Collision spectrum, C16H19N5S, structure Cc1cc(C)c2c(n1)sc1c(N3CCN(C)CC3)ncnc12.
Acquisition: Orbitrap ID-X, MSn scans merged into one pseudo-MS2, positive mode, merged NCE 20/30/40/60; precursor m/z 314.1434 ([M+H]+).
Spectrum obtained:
pico 44.0495 intens. 15 "C2H6N+", pico 84.0806 intens. 2 "C5H10N+", pico 148.0868 intens. 3, pico 187.0324 intens. 3, pico 189.0481 intens. 3, pico 213.0356 intens. 12 "C11H7N3S+", pico 214.0434 intens. 16 "C11H8N3S+", pico 230.0748 intens. 2, pico 257.0855 intens. 100 "C13H13N4S+", pico 314.1435 intens. 27 "C16H20N5S+"
